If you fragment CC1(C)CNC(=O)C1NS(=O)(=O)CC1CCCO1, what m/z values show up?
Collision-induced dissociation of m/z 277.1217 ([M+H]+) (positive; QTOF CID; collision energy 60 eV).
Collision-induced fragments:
strong (over 30%)	72.0818
medium (5 to 30%)	65.0392	67.0555	71.0503	85.0407	85.0660	111.0915
weak (up to 5%)	95.0613
